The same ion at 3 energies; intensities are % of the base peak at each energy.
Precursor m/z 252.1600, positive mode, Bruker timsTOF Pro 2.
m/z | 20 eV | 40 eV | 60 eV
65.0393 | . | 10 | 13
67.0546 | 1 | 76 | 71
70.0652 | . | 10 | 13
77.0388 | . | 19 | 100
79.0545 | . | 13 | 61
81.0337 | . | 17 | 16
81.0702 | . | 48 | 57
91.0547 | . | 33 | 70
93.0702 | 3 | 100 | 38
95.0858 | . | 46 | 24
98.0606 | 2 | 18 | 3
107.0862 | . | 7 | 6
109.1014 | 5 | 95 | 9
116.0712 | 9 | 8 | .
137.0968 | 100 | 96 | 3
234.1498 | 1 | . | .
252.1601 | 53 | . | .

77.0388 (C6H5+) becomes the base peak at high energy, while 137.0968 (C9H13O+) holds that role at low energy.
adduct: [M+H]+
fragments: 137.0968 C9H13O+; 109.1014 C8H13+; 98.0606 C5H8NO+; 95.0858 C7H11+; 93.0702 C7H9+; 91.0547 C7H7+; 81.0702 C6H9+; 81.0337 C5H5O+
formula: C14H21NO3
name: 1-[2-(4-methylcyclohexylidene)acetyl]pyrrolidine-3-carboxylic acid
smiles: CC1CCC(=CC(=O)N2CCC(C(=O)O)C2)CC1
